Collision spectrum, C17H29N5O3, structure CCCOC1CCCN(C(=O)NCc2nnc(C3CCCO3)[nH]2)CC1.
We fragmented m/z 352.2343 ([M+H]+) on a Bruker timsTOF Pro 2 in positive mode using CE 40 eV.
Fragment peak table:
98.097 100 C6H12N+
195.089 84 C8H11N4O2+
142.087 69 C7H12NO2+
152.083 62 C7H10N3O+
134.072 51 C7H8N3+
88.040 27
177.078 21 C8H9N4O+
158.155 15 C9H20NO+
96.045 13 C5H6NO+
130.087 11
124.076 6 C7H10NO+
165.077 6 C7H9N4O+
